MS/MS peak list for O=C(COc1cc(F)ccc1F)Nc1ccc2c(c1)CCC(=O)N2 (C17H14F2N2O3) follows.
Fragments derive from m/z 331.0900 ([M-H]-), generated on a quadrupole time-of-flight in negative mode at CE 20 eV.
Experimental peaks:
strong [>30%]: m/z 129.015 [C6H3F2O-],273.085 [C15H11F2N2O-],283.088 [C16H12FN2O2-],311.083 [C17H12FN2O3-],331.090 [C17H13F2N2O3-]
medium [5-30%]: m/z 169.011 [C8H3F2O2-],255.094 [C15H12FN2O-]
weak [<5%]: m/z 269.074
CCS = 192.0
